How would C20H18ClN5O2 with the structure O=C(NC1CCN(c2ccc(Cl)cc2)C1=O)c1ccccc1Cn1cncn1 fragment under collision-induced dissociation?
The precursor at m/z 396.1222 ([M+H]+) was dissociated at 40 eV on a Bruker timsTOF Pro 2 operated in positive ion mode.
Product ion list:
140.0269;55 / 159.0570;12 / 160.0767;100 / 186.0672;48 / 194.0378;40 / 327.0901;53
Collision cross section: 190.5
